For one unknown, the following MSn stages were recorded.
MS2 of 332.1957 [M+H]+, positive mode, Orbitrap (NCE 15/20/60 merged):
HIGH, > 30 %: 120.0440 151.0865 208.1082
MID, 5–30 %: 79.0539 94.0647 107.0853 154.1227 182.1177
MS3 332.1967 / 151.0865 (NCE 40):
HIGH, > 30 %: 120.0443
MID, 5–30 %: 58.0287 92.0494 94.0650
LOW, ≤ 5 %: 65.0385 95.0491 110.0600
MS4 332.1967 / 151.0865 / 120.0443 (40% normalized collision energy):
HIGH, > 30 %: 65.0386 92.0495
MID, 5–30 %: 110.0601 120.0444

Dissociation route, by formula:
C18H26N3O3+, minus C10H15NO2 gives C8H11N2O+, minus CH5N gives C7H6NO+
1. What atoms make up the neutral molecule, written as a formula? C18H25N3O3
2. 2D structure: O=C(CCC1CCCC1)NCC(=O)Nc1ccc(C(=O)NC)cc1
